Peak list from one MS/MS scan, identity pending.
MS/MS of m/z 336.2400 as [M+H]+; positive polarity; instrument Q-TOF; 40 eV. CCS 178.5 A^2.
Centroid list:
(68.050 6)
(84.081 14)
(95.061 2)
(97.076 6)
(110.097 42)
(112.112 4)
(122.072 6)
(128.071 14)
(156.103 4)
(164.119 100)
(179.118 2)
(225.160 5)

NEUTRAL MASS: 335.2321
PRECURSOR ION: C17H30N5O2+
FRAGMENTS: 164.119 C9H14N3+, 128.071 C6H10NO2+, 110.097 C7H12N+
DIAGNOSTIC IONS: 84.081 = tetrahydropyridinium (piperidine type)
FORMULA: C17H29N5O2
RDBE: 6
GROUPS: secondary amine, carbamate, piperidine
SMILES: CCOC(=O)N1CCC(NC2CCCn3nc(C(C)C)nc32)CC1
